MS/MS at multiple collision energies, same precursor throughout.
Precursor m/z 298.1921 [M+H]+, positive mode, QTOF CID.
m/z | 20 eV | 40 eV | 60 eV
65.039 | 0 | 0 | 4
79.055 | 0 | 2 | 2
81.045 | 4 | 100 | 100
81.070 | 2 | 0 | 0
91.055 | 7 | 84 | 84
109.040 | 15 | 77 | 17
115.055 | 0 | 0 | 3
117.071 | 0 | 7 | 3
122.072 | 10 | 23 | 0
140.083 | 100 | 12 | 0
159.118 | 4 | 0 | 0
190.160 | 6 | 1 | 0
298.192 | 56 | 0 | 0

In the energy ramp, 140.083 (C6H10N3O+) starts as the base peak and 81.045 (C4H5N2+) ends as it.
{"formula": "C18H23N3O", "smiles": "CN(C(=O)Cc1ccn[nH]1)C1CCCC1Cc1ccccc1"}
